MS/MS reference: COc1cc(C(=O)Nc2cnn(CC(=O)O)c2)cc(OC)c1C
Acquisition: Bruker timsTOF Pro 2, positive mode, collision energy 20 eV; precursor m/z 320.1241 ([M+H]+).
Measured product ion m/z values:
320.1247 [100%]
274.1192 [32%]
179.0706 [62%]
168.0408 [17%]
153.0914 [25%]
138.0681 [4%]
122.0353 [3%]
CCS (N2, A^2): 186.7
